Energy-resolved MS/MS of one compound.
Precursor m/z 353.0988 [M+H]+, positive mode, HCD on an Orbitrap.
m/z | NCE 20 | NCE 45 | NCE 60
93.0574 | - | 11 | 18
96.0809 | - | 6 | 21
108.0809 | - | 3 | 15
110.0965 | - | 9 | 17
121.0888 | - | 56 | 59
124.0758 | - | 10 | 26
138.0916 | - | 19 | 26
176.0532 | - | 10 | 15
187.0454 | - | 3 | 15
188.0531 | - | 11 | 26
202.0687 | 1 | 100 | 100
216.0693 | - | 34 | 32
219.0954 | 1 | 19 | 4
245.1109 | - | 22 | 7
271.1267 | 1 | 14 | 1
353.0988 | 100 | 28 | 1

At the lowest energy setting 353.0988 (C16H21N2O3S2+) is the base peak; at the highest, 202.0687 (C12H12NS+) is.
1. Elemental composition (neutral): C16H20N2O3S2
2. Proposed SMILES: O=S1(=O)CC(O)C(N2CCC(c3nc4ccccc4s3)CC2)C1
